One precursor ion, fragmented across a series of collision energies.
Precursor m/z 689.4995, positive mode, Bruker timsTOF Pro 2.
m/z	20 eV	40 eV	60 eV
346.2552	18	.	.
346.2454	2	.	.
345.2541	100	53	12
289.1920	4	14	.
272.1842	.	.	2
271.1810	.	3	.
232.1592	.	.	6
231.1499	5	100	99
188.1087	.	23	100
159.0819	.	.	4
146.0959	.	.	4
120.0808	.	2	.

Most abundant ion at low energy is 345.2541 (C21H33N2O2+); at high energy it is 188.1087 (C12H14NO+).
1. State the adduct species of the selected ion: [2M+H]+
2. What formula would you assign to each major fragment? 345.2541 C21H33N2O2+; 289.1920 C17H25N2O2+; 231.1499 C14H19N2O+; 188.1087 C12H14NO+
3. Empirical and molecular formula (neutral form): C21H32N2O2
4. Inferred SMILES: CC1(C)CC(NCc2ccc(CN3CCCC3=O)cc2)CC(C)(C)O1
